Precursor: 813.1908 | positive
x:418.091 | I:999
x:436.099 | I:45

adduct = [2M+Na]+
formula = C17H13F4N5O2
instrument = Bruker timsTOF Pro 2
collision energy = stepped 20/40/60 eV
ccs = 262.0
